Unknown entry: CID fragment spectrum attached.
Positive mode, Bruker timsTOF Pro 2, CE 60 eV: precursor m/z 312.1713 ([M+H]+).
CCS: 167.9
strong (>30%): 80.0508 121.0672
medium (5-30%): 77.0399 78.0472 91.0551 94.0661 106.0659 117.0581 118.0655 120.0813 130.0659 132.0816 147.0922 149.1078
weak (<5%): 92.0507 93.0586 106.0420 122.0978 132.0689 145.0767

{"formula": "C18H21N3O2", "smiles": "COc1ccc(CNC(=O)N2CCCC2c2cccnc2)cc1"}
